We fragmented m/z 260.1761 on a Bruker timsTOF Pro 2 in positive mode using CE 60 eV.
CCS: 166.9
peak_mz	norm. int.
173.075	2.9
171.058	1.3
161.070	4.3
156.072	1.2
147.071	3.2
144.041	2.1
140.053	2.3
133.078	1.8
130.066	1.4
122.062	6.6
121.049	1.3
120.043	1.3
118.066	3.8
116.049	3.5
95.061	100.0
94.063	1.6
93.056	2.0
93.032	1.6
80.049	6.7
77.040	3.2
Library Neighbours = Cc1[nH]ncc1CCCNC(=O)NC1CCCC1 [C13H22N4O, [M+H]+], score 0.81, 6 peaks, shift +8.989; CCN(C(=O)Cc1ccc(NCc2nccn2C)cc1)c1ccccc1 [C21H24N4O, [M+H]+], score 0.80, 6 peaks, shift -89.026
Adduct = [M+H]+
Candidate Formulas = C15H21N3O (+1.4 ppm), C12H22FN3O2 (-3.0 ppm), C10H21F4N3 (+6.4 ppm), C8H18FN9 (+7.3 ppm); 6 CHNOPSFCl formulas within 10 ppm
Formula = C15H21N3O
Diagnostic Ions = 77.040 = phenyl
Smiles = CCC(C)Oc1cccc(NCc2cnn(C)c2)c1
